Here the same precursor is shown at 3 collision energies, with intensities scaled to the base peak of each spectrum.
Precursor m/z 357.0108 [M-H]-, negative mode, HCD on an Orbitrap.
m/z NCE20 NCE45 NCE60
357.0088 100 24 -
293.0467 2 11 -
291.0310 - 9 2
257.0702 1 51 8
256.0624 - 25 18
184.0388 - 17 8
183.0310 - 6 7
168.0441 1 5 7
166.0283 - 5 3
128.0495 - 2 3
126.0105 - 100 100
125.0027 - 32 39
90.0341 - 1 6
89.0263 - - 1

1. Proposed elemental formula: C17H11ClN2O3S
2. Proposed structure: O=C1Nc2cccc3cc(S(=O)(=O)Nc4ccccc4Cl)cc1c23
